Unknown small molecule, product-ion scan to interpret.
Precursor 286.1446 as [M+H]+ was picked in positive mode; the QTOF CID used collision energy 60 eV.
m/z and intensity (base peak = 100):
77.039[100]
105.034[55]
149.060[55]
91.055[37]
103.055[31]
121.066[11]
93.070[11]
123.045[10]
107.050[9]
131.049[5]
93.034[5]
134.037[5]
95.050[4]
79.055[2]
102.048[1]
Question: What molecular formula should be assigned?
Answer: C17H19NO3
Question: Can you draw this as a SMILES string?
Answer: OCc1cccc(CNCc2cccc3c2OCCO3)c1
